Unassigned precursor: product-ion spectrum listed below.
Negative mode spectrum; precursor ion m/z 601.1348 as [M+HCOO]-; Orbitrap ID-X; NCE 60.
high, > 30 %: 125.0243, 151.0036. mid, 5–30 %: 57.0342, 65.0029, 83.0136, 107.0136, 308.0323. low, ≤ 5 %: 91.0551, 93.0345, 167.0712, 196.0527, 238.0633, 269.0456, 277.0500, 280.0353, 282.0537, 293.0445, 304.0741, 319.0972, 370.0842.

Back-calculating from [M+HCOO]-, 601.1348 - 44.9982 yields a neutral mass of 556.1366 Da.
5 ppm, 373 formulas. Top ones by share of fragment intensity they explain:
C17H18F6N10O5 0.0 ppm, 100%
C21H22F2N6O10 +0.1 ppm, 100%
C31H24O10 -0.6 ppm, 99%
Fragment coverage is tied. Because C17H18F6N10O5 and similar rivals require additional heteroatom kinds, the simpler C31H24O10 is chosen (-0.6 ppm; RDBE 20).
Annotated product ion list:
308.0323 C17H8O6-, loss of C15H17O6
277.0500 C17H9O4-, loss of C15H16O8
151.0036 C7H3O4-, loss of C25H22O8
125.0243 C6H5O3-, loss of C26H20O9
107.0136 C6H3O2-, loss of C26H22O10
93.0345 C6H5O-, loss of C26H20O11
83.0136 C4H3O2-, loss of C28H22O10
65.0029 C4HO-, loss of C28H24O11
57.0342 C3H5O-, loss of C29H20O11
Annotated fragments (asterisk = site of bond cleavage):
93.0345 *c1ccc(O)cc1
Which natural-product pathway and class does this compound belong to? Shikimates and Phenylpropanoids; Flavonoids
Natural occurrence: Wikstroemia indica, Wikstroemia sikokiana, Stellera chamaejasme
Conclusion: Sikokianin C, C31H24O10, COc1ccc(C2Oc3cc(O)cc(O)c3C(=O)C2C2C(=O)c3c(O)cc(O)cc3OC2c2ccc(O)cc2)cc1.
